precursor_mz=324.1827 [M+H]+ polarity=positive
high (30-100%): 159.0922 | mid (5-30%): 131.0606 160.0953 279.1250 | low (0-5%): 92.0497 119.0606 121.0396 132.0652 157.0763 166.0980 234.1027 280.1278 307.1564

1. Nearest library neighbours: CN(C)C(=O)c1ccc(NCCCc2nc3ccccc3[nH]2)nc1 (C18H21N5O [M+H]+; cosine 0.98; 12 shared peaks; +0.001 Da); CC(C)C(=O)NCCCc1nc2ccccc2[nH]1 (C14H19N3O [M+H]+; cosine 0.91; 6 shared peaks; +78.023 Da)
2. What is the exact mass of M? 323.1746
3. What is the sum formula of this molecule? C18H21N5O
4. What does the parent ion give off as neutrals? H3N (ammonia) to 307.1564, C2H7N (dimethylamine or ethylamine) to 279.1250
5. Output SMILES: CCNC(=O)c1ccc(NCCCc2nc3ccccc3[nH]2)nc1
6. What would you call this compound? 6-{[3-(1H-1,3-benzodiazol-2-yl)propyl]amino}-N-ethylpyridine-3-carboxamide
7. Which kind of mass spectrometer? Bruker timsTOF Pro 2
8. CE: 40 eV
9. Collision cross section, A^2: 183.3
